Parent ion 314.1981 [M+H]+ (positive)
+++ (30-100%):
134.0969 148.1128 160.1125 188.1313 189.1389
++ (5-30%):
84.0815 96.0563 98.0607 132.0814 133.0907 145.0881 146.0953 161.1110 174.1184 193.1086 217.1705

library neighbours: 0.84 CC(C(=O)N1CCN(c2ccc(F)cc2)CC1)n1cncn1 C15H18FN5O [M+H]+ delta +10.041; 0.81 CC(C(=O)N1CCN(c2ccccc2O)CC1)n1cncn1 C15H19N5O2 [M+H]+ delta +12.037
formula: C17H23N5O
fragments: 189.1389 C12H17N2+; 188.1313 C12H16N2+; 160.1125 C11H14N+; 148.1128 C10H14N+; 146.0953 C10H12N+; 134.0969 C9H12N+; 132.0814 C9H10N+; 96.0563 C4H6N3+
name: 1-[4-(2,5-dimethylphenyl)piperazin-1-yl]-2-(1H-1,2,4-triazol-1-yl)propan-1-one
smiles: Cc1ccc(C)c(N2CCN(C(=O)C(C)n3cncn3)CC2)c1
instrument: Bruker timsTOF Pro 2
collision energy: 40 eV
ccs: 173.2
